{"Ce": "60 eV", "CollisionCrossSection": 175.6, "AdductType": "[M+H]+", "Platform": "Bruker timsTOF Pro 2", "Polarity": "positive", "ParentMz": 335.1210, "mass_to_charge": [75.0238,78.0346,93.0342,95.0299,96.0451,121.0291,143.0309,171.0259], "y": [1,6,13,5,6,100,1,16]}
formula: C17H16F2N2O3
fragments: 171.0259 C8H5F2O2+
smiles: O(c1ccccn1)C1CCN(C(=O)c2ccc(OC(F)F)cc2)C1
